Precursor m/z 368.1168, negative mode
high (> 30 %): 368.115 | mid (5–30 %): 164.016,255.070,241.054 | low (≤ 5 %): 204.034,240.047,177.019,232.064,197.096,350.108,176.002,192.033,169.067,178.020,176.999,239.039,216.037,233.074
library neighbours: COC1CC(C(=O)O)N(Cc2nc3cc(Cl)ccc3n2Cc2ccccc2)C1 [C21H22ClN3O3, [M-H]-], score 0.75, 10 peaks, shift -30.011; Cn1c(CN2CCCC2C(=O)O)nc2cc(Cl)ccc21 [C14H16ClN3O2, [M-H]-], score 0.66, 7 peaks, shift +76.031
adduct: [M-H]-
neutral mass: 369.1244
formula: C20H20ClN3O2
fragments: 255.070 C15H12ClN2-; 241.054 C14H10ClN2-; 204.034 C10H7ClN3-
smiles: O=C(O)C1CCCN1Cc1nc2cc(Cl)ccc2n1Cc1ccccc1
instrument: Bruker timsTOF Pro 2
collision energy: 20/40/60 eV combined
ccs: 200.0
